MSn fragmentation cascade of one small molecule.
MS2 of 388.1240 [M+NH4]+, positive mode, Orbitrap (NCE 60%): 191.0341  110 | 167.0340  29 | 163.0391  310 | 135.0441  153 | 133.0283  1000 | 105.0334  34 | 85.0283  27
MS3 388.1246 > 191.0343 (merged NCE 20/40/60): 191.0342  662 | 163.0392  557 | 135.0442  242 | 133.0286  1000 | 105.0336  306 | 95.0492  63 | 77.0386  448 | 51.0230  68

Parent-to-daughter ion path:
C16H22NO10+ -(C6H15NO6)-> C10H7O4+
Determine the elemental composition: C16H18O10. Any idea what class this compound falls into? Carbohydrates and carbohydrate conjugates. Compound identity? Thyrsifloside. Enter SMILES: O=C(O)C=Cc1cc2c(cc1OC1OC(CO)C(O)C(O)C1O)OCO2.
